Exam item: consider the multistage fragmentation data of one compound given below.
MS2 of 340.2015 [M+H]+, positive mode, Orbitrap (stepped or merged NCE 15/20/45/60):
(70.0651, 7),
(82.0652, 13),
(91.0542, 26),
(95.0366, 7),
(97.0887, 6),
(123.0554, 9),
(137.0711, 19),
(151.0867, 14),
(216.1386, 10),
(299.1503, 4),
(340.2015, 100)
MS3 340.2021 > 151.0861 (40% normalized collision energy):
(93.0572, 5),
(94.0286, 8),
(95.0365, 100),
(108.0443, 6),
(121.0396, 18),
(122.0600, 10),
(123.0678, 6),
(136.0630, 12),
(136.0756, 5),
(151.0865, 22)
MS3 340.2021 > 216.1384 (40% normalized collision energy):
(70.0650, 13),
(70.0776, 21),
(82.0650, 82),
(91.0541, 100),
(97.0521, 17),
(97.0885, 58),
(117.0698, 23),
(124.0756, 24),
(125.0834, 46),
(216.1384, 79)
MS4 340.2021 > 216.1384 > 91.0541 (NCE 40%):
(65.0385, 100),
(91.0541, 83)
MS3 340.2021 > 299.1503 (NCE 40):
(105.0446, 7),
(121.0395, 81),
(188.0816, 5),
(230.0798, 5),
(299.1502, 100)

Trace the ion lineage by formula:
C20H26N3O2+ -(C12H15NO)-> C8H11N2O+
C20H26N3O2+ -(C6H8N2O)-> C14H18NO+ -(C7H11NO)-> C7H7+
1. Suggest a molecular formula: C20H25N3O2
2. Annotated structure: COc1cnccc1N1CCN(C(=O)C(C)Cc2ccccc2)CC1
